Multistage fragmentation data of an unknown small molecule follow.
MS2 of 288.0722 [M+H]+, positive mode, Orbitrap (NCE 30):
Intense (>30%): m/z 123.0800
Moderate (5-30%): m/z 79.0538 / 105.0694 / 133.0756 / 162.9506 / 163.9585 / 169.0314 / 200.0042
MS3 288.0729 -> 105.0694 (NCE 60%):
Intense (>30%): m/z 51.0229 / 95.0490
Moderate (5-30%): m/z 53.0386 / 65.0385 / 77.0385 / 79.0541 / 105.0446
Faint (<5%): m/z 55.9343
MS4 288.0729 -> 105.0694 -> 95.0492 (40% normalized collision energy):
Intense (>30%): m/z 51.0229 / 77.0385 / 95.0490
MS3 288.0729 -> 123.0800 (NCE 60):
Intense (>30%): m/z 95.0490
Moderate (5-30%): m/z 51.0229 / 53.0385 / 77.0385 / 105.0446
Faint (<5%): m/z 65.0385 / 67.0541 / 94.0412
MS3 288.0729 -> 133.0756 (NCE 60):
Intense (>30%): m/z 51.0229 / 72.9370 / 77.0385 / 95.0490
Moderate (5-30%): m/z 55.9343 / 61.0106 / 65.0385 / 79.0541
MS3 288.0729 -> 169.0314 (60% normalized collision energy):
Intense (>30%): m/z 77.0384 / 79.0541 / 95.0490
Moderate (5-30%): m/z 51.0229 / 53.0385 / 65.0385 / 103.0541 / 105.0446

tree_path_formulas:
C12H18NO3S2+ -(C4H9NO3S2)-> C8H9+
C12H18NO3S2+ -(C4H9NOS)-> C8H9O2S+
{"formula": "C12H17NO3S2", "smiles": "c1c(CC)cccc1S(=O)(=O)N=S1(=O)CCCC1"}
